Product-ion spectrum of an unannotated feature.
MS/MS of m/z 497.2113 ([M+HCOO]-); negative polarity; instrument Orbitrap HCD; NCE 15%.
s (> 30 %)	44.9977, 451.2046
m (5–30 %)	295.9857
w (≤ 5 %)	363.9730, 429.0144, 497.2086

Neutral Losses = CH2O2 (formic acid from the adduct) to 451.2046
Formula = C24H26F2N6O
Smiles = CC(NC(=O)CCc1ccc(F)c(F)c1)c1cncc(N2CCN(c3ccccn3)CC2)n1
